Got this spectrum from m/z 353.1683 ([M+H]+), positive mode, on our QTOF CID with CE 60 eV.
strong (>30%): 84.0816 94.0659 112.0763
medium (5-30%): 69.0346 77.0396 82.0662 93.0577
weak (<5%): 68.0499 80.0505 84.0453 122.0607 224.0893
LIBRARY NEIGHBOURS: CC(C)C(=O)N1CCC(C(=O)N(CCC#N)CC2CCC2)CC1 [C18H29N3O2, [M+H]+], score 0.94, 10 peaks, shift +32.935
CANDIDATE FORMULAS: C9H24F3N6O3P (+3.0 ppm), C18H22F2N2O3 (+3.3 ppm), C15H26ClF5O (+5.1 ppm), C13H21ClN10 (-8.2 ppm); 56 CHNOPSFCl formulas within 10 ppm
FORMULA: C18H22F2N2O3
SMILES: Cc1ccc(NC(=O)C2CCN(C(=O)C3CC3)CC2)cc1OC(F)F
